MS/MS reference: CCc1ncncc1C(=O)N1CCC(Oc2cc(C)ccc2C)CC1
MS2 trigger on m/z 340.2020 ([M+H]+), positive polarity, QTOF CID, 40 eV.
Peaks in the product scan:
HIGH, >30%: 135.056 84.081
MID, 5-30%: 108.045 137.071 82.065 107.061 80.050
